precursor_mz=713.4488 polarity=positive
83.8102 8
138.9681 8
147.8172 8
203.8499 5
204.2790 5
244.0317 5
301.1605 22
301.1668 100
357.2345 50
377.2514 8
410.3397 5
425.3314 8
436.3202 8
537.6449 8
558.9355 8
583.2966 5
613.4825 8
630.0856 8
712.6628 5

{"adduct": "[2M+H]+", "neutral_mass": "356.2212", "formula": "C20H28N4O2", "rdbe": "9", "groups": "amide; pyridine; piperidine; pyrazole", "smiles": "CCn1cc(C2CCN(C(=O)c3cccnc3OCC(C)C)CC2)cn1", "instrument": "Bruker timsTOF Pro 2", "collision_energy": "40 eV", "ccs": "274.2"}
